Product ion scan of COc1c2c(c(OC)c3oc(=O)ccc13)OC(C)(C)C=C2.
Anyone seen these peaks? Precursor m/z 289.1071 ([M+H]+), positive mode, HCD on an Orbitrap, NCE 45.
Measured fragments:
Peak m/z   RA         Annotation
259.0603   999        C14H11O5+
257.0810   284        C15H13O4+
243.0654   254        C14H11O4+
242.0576   186        C14H10O4+
231.0655   167        C13H11O4+
273.0764   122        C15H13O5+
244.0369   107        C13H8O5+
241.0498   104        C14H9O4+
274.0841   93         C15H14O5+
289.1079   84         C16H17O5+
233.0445   51         C12H9O5+
213.0550   41         C13H9O3+
229.0498   32         C13H9O4+
228.0419   31         C13H8O4+
197.0596   28         C13H9O2+
185.0598   27         C12H9O2+
228.0789   26         C14H12O3+
214.0626   24         C13H10O3+
217.0500   23         C12H9O4+
216.0425   21         C12H8O4+
